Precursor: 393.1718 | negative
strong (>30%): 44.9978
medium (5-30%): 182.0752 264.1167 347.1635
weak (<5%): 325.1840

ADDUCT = [M+HCOO]-
FORMULA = C16H24N6OS
PRECURSOR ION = C17H25N6O3S-
FRAGMENTS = 264.1167 C13H18N3OS-, 182.0752 C8H12N3S-
RDBE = 8
SMILES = OC1(c2ncnn2C)CCN(c2nc(C3CCCCC3)ns2)CC1
INSTRUMENT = Orbitrap ID-X
COLLISION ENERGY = NCE 20
